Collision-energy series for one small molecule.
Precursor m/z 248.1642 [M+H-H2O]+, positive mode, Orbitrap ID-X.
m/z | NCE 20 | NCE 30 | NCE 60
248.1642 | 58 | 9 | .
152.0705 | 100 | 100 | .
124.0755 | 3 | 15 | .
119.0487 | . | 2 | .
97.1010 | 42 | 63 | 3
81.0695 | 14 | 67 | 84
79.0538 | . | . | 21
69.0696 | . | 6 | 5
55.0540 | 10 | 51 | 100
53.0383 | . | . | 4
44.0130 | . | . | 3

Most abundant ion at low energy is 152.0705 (C8H10NO2+); at high energy it is 55.0540 (C4H7+).
Dominant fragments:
152.0705 C8H10NO2+, 124.0755 C7H10NO+, 97.1010 C7H13+, 81.0695 C6H9+, 79.0538 C6H7+, 55.0540 C4H7+
Give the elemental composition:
C15H23NO3
Propose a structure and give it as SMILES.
C(=O)(NC1CCC(C)CC1)C1CC=CCC1C(=O)O
